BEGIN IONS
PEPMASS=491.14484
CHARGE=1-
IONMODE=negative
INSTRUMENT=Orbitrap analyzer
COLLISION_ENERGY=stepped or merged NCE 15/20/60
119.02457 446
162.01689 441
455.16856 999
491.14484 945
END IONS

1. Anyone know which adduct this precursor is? [M+Cl]-
2. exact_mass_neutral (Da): 456.1773
3. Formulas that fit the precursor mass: C18H34Cl2F4N2S (-0.3 ppm), C16H33ClN6O3S2 (+2.3 ppm), C22H34ClN2O2PS (-2.8 ppm), C22H20N10O2 (-3.6 ppm), C24H23F3N4O2 (-4.1 ppm); 119 CHNOPSFCl formulas within 5 ppm
4. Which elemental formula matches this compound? C24H23F3N4O2
5. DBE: 14
6. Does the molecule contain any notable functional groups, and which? urea; benzene ring; pyridine; piperidine; trifluoromethyl
7. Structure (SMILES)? O(c1cccc(CC2CCN(C(=O)Nc3cccnc3)CC2)c1)c1ccc(C(F)(F)F)cn1
